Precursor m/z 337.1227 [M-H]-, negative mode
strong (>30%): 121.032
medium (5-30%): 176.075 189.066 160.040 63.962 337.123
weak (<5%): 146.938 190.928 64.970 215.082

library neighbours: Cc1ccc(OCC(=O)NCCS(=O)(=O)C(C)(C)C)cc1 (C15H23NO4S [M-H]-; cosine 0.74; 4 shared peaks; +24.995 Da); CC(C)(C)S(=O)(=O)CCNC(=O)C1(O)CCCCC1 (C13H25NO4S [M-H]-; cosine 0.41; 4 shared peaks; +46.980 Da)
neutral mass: 338.1300
formula: C16H22N2O4S
groups: amide; sulfone; benzene ring
smiles: N1(C(=O)CNC(=O)c2ccccc2)CC(S(=O)(=O)CC(C)C)C1
instrument: Orbitrap ID-X
collision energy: 20% (normalized)
